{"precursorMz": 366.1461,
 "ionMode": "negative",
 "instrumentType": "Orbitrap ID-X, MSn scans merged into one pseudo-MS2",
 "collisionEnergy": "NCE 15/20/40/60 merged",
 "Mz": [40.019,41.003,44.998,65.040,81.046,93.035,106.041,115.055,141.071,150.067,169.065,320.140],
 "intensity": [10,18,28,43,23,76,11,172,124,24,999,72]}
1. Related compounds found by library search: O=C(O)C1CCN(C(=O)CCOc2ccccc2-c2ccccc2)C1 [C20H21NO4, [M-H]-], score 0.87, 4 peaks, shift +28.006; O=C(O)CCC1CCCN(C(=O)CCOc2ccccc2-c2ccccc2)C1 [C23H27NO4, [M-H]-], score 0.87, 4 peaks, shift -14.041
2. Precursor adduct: [M+HCOO]-
3. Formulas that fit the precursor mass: C11H21ClFN7O (-0.4 ppm), C19H19N3O2 (+0.5 ppm), C14H20ClN7 (+3.2 ppm), C8H22ClF2N7O2 (-3.9 ppm); 17 CHNOPSFCl formulas within 5 ppm
4. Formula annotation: C19H19N3O2
5. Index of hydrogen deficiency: 12
6. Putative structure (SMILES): Cc1cc(C(=O)NCCOc2ccccc2-c2ccccc2)n[nH]1
